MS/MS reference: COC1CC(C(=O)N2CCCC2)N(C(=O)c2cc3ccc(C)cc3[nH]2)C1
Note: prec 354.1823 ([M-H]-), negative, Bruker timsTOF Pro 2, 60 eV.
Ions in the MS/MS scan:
peaks <- data.frame(mz = c(94.029, 129.059, 130.067, 155.060, 182.061, 195.091, 223.086, 225.067),
  intensity = c(4, 35, 100, 4, 3, 10, 4, 5),
  assignment = c("C5H4NO-", "C9H7N-", "C9H8N-", NA, "C12H8NO-", NA, NA, "C13H9N2O2-"))
